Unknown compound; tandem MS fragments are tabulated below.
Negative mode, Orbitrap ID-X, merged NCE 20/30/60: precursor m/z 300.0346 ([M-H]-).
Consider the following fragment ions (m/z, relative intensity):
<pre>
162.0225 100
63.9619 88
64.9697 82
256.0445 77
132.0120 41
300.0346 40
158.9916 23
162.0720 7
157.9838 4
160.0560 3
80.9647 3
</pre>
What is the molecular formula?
C12H12FNO5S
Write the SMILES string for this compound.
O=C(O)c1cc(F)cc(S(=O)(=O)N2CCOC3CC32)c1
